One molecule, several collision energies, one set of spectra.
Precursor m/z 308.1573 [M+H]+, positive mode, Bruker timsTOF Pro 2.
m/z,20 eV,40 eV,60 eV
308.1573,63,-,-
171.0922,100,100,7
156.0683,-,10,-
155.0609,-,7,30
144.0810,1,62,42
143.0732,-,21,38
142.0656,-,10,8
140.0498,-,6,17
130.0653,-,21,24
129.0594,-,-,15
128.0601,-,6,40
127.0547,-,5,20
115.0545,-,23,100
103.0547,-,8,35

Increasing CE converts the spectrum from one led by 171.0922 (C11H11N2+) to one led by 115.0545 (C9H7+).
Q: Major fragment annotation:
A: 171.0922 C11H11N2+, 156.0683 C10H8N2+, 155.0609 C10H7N2+, 144.0810 C10H10N+, 143.0732 C10H9N+, 142.0656 C10H8N+, 140.0498 C10H6N+, 130.0653 C9H8N+
Q: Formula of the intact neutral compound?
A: C16H19F2N3O
Q: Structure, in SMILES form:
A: Cn1nccc1-c1ccccc1CN1CCC(O)(C(F)F)C1
